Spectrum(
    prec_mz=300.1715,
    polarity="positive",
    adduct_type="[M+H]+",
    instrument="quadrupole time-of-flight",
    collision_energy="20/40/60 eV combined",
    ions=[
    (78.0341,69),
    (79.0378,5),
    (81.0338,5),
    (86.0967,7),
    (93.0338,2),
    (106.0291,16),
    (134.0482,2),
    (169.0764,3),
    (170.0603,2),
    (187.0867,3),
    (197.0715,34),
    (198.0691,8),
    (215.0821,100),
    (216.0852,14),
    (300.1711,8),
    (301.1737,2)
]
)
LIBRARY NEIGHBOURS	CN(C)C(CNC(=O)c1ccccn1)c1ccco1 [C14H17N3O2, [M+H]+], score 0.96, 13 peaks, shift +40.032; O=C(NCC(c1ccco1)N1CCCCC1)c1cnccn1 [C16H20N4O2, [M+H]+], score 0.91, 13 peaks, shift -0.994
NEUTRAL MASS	299.1634
CANDIDATE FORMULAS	C12H24F3N3S (-0.3 ppm), C17H21N3O2 (+2.8 ppm), C10H18FN9O (+8.0 ppm); 21 CHNOPSFCl formulas within 10 ppm
FORMULA	C17H21N3O2
NEUTRAL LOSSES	C5H11N (piperidine) to 215.0821
GROUPS	amide; tertiary amine; pyridine; piperidine; furan
SMILES	O=C(NCC(c1ccco1)N1CCCCC1)c1ccccn1
